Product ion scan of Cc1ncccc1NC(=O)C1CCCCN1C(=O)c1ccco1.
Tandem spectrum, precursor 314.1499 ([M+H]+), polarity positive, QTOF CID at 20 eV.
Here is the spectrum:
MZ:178.0868, rel:999, ion:C10H12NO2+
MZ:206.0817, rel:953, ion:C11H12NO3+
MZ:314.1510, rel:364, ion:C17H20N3O3+
MZ:109.0768, rel:99, ion:C6H9N2+
MZ:203.0821, rel:81, ion:C11H11N2O2+
MZ:95.0135, rel:22, ion:C5H3O2+
